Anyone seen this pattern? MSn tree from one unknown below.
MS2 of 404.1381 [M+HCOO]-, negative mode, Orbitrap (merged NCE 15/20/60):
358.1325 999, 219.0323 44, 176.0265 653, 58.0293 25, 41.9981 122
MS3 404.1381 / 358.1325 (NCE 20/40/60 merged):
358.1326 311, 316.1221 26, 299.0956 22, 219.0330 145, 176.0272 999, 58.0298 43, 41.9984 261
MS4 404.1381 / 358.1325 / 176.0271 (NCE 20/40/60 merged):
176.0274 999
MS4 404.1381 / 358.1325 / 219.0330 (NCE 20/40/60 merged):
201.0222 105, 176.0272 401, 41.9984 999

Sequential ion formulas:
C20H23ClN3O4-, minus CH2O2 gives C19H21ClN3O2-, minus C9H14N2O2 gives C10H7ClN-
C20H23ClN3O4-, minus CH2O2 gives C19H21ClN3O2-, minus C8H13NO gives C11H8ClN2O-
Provide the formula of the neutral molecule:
C19H22ClN3O2
Give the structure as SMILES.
CC(=O)NC1CCC(NC(=O)c2cc(-c3ccc(Cl)cc3)c[nH]2)CC1
Assigned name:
4-(4-chlorophenyl)-N-(4-acetamidocyclohexyl)-1H-pyrrole-2-carboxamide
